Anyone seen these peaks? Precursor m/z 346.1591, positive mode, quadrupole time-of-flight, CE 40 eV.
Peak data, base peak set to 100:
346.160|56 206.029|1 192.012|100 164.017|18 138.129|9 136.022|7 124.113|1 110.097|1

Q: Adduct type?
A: [M+H]+
Q: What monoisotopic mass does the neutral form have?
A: 345.1511
Q: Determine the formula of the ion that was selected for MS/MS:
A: C18H24N3O2S+
Q: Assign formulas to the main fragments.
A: 192.012 C9H6NO2S+, 164.017 C8H6NOS+, 138.129 C9H16N+, 136.022 C7H6NS+
Q: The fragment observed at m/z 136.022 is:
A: C7H6NS+
Q: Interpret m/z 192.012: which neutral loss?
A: C9H18N2
Q: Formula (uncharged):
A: C18H23N3O2S
Q: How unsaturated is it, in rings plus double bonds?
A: 9
Q: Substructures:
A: amide; tertiary amine; piperidine; pyrrolidine; furan; thiazole
Q: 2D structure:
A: Cc1nc(-c2cc(C(=O)N3CCC4(CCN(C)CC4)C3)co2)cs1
